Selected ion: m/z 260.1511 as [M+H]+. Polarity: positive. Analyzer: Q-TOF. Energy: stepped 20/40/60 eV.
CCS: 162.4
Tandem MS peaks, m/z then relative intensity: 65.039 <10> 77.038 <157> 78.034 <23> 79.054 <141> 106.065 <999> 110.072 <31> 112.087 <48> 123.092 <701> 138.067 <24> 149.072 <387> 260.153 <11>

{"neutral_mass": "259.1433", "precursor_ion": "C13H18N5O+", "fragments": "149.072 C8H9N2O+, 123.092 C7H11N2+, 112.087 C5H10N3+, 106.065 C7H8N+, 77.038 C6H5+", "formula": "C13H17N5O", "rdbe": "8", "smiles": "CCn1cc(NC(=O)NCc2ncccc2C)cn1"}
